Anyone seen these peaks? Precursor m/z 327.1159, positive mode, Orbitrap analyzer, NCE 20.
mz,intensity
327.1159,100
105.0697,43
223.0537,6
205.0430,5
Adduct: [M+H]+
Neutral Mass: 326.1089
Formula: C18H18N2O2S
Precursor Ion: C18H19N2O2S+
Smiles: O=C(O)CCn1c(SCCc2ccccc2)nc2ccccc21
